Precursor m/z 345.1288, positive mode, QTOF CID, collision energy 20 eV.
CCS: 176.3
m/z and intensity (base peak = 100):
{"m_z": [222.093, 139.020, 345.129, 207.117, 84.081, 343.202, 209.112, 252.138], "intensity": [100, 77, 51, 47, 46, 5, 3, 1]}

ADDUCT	[M+H]+
FORMULA	C15H21FN2O4S
NAME	N-[1-(2-fluoro-4-hydroxybenzoyl)piperidin-4-yl]-N-methylethane-1-sulfonamide
SMILES	C1CN(C(=O)c2ccc(O)cc2F)CCC1N(C)S(=O)(=O)CC
